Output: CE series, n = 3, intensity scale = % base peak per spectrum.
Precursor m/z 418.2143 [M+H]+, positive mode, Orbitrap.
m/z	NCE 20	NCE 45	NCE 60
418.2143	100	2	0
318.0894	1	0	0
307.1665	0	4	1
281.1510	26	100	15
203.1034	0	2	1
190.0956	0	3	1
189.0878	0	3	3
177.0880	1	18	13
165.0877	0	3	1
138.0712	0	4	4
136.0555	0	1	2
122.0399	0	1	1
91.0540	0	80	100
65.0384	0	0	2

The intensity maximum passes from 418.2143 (C23H25FN7+) at low energy to 91.0540 (C7H7+) at high energy.
Formula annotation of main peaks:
281.1510 C15H17N6+; 177.0880 C7H9N6+; 91.0540 C7H7+
Formula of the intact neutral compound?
C23H24FN7
Molecular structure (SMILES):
Cn1ncc2c(NCc3ccccc3)nc(N3CCN(c4ccc(F)cc4)CC3)nc21
